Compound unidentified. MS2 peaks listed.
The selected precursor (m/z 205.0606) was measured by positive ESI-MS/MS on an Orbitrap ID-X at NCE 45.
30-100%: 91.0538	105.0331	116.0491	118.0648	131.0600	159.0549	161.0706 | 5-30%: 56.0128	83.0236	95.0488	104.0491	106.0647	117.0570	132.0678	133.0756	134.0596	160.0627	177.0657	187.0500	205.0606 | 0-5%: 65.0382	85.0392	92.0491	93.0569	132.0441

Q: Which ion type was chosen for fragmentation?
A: [M+H]+
Q: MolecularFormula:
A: C10H8N2O3
Q: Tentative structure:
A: O=C(O)c1ccc(-n2cc[nH]c2=O)cc1
Q: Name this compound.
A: 4-(2-oxo-2,3-dihydro-1H-imidazol-1-yl)benzoic acid
